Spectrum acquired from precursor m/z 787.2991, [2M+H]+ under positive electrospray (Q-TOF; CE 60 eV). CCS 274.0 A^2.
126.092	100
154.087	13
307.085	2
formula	C19H24ClN3O4
fragments	154.087 C8H12NO2+; 126.092 C7H12NO+
rdbe	9
smiles	CCC(C(=O)Nc1ccc(C(=O)N2CCOCC2)c(Cl)c1)N1CCCC1=O
name	N-[3-chloro-4-(morpholine-4-carbonyl)phenyl]-2-(2-oxopyrrolidin-1-yl)butanamide
